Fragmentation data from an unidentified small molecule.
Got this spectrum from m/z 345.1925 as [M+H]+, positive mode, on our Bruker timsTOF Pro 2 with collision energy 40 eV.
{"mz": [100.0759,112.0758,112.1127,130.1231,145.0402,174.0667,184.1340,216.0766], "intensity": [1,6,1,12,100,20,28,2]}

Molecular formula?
C18H24N4O3
Present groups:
amide, benzene ring, pyrazole
Compound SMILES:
CCN(CC1CCOC1)C(=O)CCNC(=O)c1[nH]nc2ccccc12
